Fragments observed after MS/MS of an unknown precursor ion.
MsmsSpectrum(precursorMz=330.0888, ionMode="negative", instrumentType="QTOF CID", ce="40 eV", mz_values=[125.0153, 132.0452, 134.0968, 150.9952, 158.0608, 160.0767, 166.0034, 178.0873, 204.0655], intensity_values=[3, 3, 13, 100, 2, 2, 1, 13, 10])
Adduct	[M-H]-
Neutral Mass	331.0975
Precursor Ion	C18H17ClNO3-
Fragments	178.0873 C10H12NO2-; 150.9952 C8H4ClO-; 134.0968 C9H12N-
Formula	C18H18ClNO3
Rdbe	10
Groups	carboxylic acid, amide, benzene ring, aryl chloride
Smiles	CC(Cc1ccc(NC(=O)Cc2ccc(Cl)cc2)cc1)C(=O)O
